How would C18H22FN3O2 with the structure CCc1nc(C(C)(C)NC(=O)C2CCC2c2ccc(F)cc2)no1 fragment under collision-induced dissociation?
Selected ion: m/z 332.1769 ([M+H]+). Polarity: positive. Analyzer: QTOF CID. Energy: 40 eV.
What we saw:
HIGH: 139.087. MID: 72.045 [C3H6NO+],83.061 [C4H7N2+],109.046 [C7H6F+],135.061 [C9H8F+],149.077 [C10H10F+],156.113 [C7H14N3O+].
Ion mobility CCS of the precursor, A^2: 179.4
